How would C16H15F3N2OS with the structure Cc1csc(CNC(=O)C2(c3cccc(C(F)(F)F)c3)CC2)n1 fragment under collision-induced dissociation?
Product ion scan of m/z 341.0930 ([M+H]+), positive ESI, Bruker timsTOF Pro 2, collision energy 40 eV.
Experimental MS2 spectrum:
# +++ 30-100%
185.0577 [C10H8F3+] 165.0514 [C10H7F2+]
# ++ 5-30%
112.0218 [C5H6NS+] 116.0623 [C9H8+] 145.0453 [C10H6F+]
# + 0-5%
164.0436 [C10H6F2+] 183.0422 [C10H6F3+]
CCS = 178.5
